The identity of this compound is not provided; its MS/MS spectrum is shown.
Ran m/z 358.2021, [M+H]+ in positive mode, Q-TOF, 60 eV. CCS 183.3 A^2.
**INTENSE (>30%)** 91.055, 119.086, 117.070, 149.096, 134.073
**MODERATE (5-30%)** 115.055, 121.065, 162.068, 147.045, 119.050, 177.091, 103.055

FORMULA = C21H27NO4
SMILES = COc1cc2c(c(CN(CCO)Cc3ccccc3OC)c1)OC(C)C2
NAME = 2-{[(5-methoxy-2-methyl-2,3-dihydro-1-benzofuran-7-yl)methyl][(2-methoxyphenyl)methyl]amino}ethan-1-ol
